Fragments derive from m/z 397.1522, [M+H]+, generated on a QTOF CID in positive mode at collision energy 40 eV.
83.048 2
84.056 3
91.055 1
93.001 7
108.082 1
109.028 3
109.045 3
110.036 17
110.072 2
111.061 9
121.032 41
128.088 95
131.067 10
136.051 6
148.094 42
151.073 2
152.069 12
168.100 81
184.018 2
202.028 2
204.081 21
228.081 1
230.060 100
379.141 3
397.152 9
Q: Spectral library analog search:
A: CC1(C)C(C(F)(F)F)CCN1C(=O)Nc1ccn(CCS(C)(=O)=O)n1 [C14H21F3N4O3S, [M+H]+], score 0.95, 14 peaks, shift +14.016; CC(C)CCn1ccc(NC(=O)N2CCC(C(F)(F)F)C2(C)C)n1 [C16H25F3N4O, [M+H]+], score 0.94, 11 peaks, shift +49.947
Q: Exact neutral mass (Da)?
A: 396.1443
Q: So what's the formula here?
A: C15H23F3N4O3S
Q: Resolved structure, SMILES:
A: CCS(=O)(=O)CCn1ccc(NC(=O)N2CCC(C(F)(F)F)C2(C)C)n1
